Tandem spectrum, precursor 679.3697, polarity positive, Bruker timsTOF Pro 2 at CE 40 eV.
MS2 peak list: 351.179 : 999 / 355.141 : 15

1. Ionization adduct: [2M+Na]+
2. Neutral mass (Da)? 328.1899
3. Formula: C18H24N4O2
4. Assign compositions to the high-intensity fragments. 351.179 C18H24N4NaO2+
